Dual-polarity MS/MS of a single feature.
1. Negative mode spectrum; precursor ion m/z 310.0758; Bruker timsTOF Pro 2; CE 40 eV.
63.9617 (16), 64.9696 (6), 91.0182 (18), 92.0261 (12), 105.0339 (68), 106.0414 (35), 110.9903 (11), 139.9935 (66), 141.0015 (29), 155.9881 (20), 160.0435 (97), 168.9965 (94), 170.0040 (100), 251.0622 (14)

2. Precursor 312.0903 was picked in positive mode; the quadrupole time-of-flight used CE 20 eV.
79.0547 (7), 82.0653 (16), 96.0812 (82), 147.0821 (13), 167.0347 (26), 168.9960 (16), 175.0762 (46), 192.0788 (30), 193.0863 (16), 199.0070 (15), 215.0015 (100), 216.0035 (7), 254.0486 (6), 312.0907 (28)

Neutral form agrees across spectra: 311.0831 from 310.0758 as [M-H]-, 311.0830 from 312.0903 as [M+H]+.
FORMULA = C14H17NO5S
FRAGMENTS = from the [M+H]+ precursor, 215.0015 C8H7O5S+; 199.0070 C8H7O4S+; 168.9960 C7H5O3S+; 96.0812 C6H10N+; 82.0653 C5H8N+
SMILES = C=CCN(C1CC1)S(=O)(=O)c1ccc(C(=O)O)cc1OC
